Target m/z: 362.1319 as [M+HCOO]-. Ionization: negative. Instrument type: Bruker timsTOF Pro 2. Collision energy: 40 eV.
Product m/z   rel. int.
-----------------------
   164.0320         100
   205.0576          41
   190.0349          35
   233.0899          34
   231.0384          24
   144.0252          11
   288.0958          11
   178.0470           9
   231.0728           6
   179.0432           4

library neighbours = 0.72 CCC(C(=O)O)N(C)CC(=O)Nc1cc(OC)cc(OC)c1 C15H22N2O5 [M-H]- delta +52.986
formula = C17H17F2N3O
fragments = 233.0899 C13H11F2N2-, 231.0384 C12H5F2N2O-, 205.0576 C11H7F2N2-, 190.0349 C10H4F2N2-, 164.0320 C9H4F2N-
smiles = O=C(NC1CC1)C1CCCN1c1ccnc2c(F)cc(F)cc12
